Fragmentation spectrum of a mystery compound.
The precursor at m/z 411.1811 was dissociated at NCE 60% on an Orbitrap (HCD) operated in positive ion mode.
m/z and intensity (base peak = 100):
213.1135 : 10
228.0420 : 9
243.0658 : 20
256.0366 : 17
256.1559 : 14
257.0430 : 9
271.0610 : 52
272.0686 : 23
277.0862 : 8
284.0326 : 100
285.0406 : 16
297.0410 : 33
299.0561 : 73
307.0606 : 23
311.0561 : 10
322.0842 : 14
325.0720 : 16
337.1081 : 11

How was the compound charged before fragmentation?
[M+H-H2O]+
Calculate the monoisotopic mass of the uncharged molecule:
428.1835
What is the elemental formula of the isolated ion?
C24H27O6+
Which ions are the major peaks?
299.0561 C16H11O6+; 284.0326 C15H8O6+; 271.0610 C15H11O5+
Assign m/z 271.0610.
C15H11O5+
What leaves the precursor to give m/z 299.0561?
C8H16
Elemental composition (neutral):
C24H28O7
Calculate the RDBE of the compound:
11
Chemical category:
1-benzopyrans
Pathway/superclass/class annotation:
Shikimates and Phenylpropanoids > Xanthones > Plant xanthones
Identify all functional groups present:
phenol; alcohol; methoxy; benzene ring; prenyl
Proposed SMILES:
c1c(O)c(OC)c(CCC(C)(C)O)c2c(=O)c3c(O)c(CC=C(C)C)c(O)cc3oc12
Which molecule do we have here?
Garcinone d
Reported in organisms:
Garcinia mangostana, Garcinia morella, Garcinia dulcis and others
